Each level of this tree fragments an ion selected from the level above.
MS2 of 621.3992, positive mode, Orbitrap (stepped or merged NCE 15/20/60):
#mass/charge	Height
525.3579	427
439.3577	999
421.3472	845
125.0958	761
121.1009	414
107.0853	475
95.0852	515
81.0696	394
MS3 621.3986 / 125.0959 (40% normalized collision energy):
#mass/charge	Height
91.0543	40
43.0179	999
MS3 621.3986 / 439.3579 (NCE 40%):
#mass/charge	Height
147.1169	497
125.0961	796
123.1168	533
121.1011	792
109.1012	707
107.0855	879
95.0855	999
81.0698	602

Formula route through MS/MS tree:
C35H57O9+, minus C27H44O8 gives C8H13O+
C35H57O9+, minus C5H10O7 gives C30H47O2+
ADDUCT: [M+H]+
FORMULA: C35H56O9
SMILES: C=C(C)C(O)CCC(C)(O)C1(O)CCC2(C)C1C(OC(C)=O)CC1C3(C)CCC(OC(=O)CC(=O)O)C(C)(C)C3CCC12C
